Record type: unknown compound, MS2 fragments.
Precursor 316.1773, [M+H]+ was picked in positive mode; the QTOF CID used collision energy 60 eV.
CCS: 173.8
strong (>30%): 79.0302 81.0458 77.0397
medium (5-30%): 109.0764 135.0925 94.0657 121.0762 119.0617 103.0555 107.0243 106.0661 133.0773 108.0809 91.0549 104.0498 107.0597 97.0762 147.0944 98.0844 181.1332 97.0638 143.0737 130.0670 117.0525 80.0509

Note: [M+H]+ assumed; M = 316.1773 - 1.0073 = 315.1700 Da.
24 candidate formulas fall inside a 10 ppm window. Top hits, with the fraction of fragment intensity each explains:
C16H21N5O2 +1.6 ppm, 97%
C13H22FN5O3 -2.0 ppm, 100%
C14H26N3O3P -3.7 ppm, 98%
C14H20F3N5 +9.3 ppm, 97%
Explained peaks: C16H21N5O2 ties C13H22FN5O3. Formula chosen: C16H21N5O2 (+1.6 ppm, RDBE 9).
Breaking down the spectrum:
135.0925 C8H11N2+, loss of C8H11N3O2
121.0762 C7H9N2+, loss of C9H13N3O2
119.0617 C7H7N2+, loss of C9H15N3O2
109.0764 C6H9N2+, loss of C10H13N3O2
106.0661 C7H8N+, loss of C9H14N4O2
94.0657 C6H8N+, loss of C10H14N4O2
81.0458 C4H5N2+, loss of C12H17N3O2
79.0302 C4H3N2+, loss of C12H19N3O2
77.0397 C6H5+, loss of C10H17N5O2; phenyl
Hit: (2S,4S)-4-methoxy-1-methyl-N-{[3-(1H-1,2,4-triazol-1-yl)phenyl]methyl}pyrrolidine-2-carboxamide, C16H21N5O2, COC1CC(C(=O)NCc2cccc(-n3cncn3)c2)N(C)C1
